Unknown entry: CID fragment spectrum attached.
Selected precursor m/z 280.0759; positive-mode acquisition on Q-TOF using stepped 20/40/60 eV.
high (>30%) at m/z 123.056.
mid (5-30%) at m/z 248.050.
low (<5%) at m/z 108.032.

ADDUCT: [M+H]+
NEUTRAL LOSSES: CH4O (methanol) to 248.050
FORMULA: C12H13N3O3S
NAME: methyl 5-(3-ethyl-1H-pyrazole-5-amido)thiophene-3-carboxylate
SMILES: c1(C(=O)Nc2cc(C(=O)OC)cs2)cc(CC)n[nH]1
